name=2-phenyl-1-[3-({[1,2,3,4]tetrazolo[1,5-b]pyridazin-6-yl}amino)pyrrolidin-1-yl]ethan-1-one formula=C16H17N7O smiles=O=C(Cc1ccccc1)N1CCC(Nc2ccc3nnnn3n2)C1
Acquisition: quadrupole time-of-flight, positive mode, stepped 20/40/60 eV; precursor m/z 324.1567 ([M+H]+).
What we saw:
strong (>30%): 91.055 [C7H7+]
medium (5-30%): 83.060 [C4H7N2+] 70.065 [C4H8N+] 188.107 [C12H14NO+] 161.082 189.114 68.050 [C4H6N+] 121.076 190.123 [C12H16NO+] 150.103 324.156 [C16H18N7O+] 107.060 [C6H7N2+] 148.076 [C9H10NO+] 133.077
weak (<5%): 106.065 [C7H8N+] 158.096 [C11H12N+] 149.083 144.058 178.107 120.082 [C8H10N+]
CCS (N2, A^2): 170.7
